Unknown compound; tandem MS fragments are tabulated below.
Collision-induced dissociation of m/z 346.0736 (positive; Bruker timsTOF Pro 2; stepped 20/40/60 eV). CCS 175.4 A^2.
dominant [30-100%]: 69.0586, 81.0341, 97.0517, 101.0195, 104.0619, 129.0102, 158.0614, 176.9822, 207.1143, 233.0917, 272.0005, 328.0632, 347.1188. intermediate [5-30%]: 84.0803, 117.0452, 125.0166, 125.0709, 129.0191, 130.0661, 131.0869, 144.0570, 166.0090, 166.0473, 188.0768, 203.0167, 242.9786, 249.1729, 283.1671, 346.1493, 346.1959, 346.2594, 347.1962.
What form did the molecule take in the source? [M+H]+
Give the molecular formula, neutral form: C12H15F4NO4S
Which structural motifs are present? alcohol, sulfonamide, benzene ring, trifluoromethyl, aryl fluoride
Putative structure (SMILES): CCC(O)CCNS(=O)(=O)c1c(F)cccc1OC(F)(F)F
